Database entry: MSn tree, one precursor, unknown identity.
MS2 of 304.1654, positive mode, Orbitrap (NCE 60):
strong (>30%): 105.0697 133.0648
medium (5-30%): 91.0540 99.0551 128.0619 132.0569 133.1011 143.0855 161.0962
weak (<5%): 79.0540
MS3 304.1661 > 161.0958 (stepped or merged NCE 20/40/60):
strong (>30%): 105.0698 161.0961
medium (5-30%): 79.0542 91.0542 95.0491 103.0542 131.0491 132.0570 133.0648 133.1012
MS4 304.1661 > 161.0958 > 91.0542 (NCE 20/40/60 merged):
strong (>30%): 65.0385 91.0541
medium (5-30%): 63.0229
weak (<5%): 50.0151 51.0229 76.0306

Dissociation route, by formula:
C16H22N3O3+ -(C5H9N3O2)-> C11H13O+ -(C4H6O)-> C7H7+
{"adduct": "[M+H]+", "formula": "C16H21N3O3", "smiles": "CCc1cccc2c1OCCC2NC(=O)N1CCNC(=O)C1"}
